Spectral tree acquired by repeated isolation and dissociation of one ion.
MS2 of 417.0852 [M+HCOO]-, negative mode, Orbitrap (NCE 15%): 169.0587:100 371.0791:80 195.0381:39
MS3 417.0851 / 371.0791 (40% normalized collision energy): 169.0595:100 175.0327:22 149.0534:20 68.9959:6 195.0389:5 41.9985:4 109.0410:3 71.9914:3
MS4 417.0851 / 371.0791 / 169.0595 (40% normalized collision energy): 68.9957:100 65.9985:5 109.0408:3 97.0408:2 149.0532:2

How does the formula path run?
C16H16F3N4O4S-, minus CH2O2 gives C15H14F3N4O2S-, minus C10H6N2OS gives C5H8F3N2O-
FORMULA	C15H15F3N4O2S
SMILES	CC(NC(=O)Nc1csnc1-c1ccccc1)C(=O)NCC(F)(F)F
